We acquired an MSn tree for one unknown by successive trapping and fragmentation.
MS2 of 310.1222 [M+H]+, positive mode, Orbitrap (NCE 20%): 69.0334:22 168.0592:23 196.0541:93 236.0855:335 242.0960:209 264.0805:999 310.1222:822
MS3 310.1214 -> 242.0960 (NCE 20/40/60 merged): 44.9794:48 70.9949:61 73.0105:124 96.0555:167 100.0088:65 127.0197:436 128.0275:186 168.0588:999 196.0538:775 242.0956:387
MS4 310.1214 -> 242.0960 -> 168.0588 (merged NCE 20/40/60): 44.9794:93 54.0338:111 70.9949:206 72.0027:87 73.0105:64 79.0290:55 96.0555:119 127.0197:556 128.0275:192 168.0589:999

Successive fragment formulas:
C14H20N3O3S+ -(C4H4O)-> C10H16N3O2S+ -(C3H6O2)-> C7H10N3S+
- So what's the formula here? C14H19N3O3S
- Candidate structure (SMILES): CCOC(=O)C(CC)Sc1ccc(NC(=O)C2CC2)nn1
